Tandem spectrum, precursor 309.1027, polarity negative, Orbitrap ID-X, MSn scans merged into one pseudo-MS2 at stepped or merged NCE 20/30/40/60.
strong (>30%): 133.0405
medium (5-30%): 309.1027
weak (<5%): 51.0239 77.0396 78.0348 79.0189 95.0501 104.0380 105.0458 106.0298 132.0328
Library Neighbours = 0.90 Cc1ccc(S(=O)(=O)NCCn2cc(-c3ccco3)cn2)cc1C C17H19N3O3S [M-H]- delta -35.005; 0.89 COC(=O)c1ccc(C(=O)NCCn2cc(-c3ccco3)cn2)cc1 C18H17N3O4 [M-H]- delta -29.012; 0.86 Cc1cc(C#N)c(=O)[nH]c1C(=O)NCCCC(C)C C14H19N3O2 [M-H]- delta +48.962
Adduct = [M-H]-
Formula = C13H18N4O3S
Precursor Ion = C13H17N4O3S-
Fragments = 133.0405 C7H5N2O-, 104.0380 C6H4N2-
Smiles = O=S(=O)(NCCn1cc(-c2ccoc2)cn1)N1CCCC1
